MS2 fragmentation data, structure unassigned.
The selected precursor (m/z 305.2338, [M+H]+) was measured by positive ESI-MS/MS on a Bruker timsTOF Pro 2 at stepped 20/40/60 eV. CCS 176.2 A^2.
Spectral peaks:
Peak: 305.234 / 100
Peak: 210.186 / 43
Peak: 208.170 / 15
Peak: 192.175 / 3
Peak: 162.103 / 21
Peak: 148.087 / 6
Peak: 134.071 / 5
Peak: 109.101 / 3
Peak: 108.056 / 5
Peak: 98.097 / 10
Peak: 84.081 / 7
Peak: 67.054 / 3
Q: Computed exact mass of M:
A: 304.2263
Q: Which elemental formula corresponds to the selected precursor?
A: C17H29N4O+
Q: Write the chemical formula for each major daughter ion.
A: 210.186 C13H24NO+; 208.170 C13H22NO+; 162.103 C9H12N3+
Q: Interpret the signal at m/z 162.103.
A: C9H12N3+
Q: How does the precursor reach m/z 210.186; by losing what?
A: C4H5N3
Q: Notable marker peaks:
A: 84.081 = tetrahydropyridinium (piperidine type)
Q: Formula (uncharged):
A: C17H28N4O
Q: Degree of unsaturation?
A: 6
Q: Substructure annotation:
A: alcohol, tertiary amine, piperidine
Q: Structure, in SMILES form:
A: C(C(O)CC1CCCC1)N1CCC(Nc2cccnn2)CC1
